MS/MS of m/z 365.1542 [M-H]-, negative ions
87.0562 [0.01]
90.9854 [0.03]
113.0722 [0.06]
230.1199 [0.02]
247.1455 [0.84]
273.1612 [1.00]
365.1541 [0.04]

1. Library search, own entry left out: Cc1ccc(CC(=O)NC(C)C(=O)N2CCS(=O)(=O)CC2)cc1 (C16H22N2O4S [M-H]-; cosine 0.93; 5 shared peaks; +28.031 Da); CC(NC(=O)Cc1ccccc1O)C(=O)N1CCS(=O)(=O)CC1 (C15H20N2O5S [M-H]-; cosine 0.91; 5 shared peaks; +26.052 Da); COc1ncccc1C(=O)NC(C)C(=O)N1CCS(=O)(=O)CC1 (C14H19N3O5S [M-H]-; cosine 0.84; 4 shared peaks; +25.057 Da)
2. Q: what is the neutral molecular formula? C18H26N2O4S
3. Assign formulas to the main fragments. 273.1612 C16H21N2O2-, 247.1455 C14H19N2O2-, 113.0722 C5H9N2O-
4. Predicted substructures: amide, sulfone, benzene ring
5. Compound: 3-(2,4-dimethylphenyl)-N-[1-(1,1-dioxo-1lambda6-thiomorpholin-4-yl)-1-oxopropan-2-yl]propanamide
6. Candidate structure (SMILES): O=C(C(C)NC(=O)CCc1ccc(C)cc1C)N1CCS(=O)(=O)CC1
7. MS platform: Bruker timsTOF Pro 2
8. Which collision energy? 20 eV
9. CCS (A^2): 185.1
